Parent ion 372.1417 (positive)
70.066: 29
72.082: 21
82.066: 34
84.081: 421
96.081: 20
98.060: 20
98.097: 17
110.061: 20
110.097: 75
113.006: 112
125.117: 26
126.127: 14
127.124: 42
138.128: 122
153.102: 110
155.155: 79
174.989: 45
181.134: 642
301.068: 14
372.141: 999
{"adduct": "[M+H]+", "candidate_formulas": "C16H25N3O3S2 (+1.9 ppm), C10H23Cl2N9O2 (-2.0 ppm), C14H30NO4PS2 (-2.6 ppm), C17H26NO4PS (+6.5 ppm); 88 CHNOPSFCl formulas within 10 ppm", "formula": "C16H25N3O3S2", "precursor_ion": "C16H26N3O3S2+", "smiles": "CC1C(N2CCCC2)CCN1C(=O)NCc1ccc(S(C)(=O)=O)s1", "instrument": "Bruker timsTOF Pro 2", "collision_energy": "stepped 20/40/60 eV", "ccs": "177.2"}
